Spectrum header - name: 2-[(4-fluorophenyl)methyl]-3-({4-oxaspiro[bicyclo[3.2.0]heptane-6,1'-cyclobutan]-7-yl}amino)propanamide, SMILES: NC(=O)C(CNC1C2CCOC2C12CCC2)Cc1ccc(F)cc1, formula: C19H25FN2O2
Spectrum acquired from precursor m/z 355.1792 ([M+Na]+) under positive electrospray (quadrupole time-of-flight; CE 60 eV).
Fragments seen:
strong (>30%): 84.081 [C5H10N+] 97.064 [C6H9O+] 98.097 [C6H12N+]
medium (5-30%): 65.039 67.052 67.055 [C5H7+] 69.069 [C5H9+] 79.052 79.054 [C6H7+] 79.056 81.071 99.079 [C6H11O+] 100.075 [C5H10NO+] 110.095 166.124
